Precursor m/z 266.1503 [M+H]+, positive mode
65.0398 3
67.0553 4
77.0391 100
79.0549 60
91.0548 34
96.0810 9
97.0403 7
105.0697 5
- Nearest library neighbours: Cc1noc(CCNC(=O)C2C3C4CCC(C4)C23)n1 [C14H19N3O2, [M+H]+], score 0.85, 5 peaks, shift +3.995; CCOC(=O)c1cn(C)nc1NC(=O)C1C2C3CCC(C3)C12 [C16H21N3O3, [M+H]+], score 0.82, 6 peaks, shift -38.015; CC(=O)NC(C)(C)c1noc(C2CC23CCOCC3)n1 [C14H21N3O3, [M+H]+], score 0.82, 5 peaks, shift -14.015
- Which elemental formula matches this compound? C13H19N3O3
- Predicted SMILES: C1(O)CCN(C(=O)Cc2nonc2C)C2(CCC2)C1
- Compound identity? 1-{8-hydroxy-5-azaspiro[3.5]nonan-5-yl}-2-(4-methyl-1,2,5-oxadiazol-3-yl)ethan-1-one
- Instrument: Bruker timsTOF Pro 2
- Collision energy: 60 eV
- CCS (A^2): 160.5
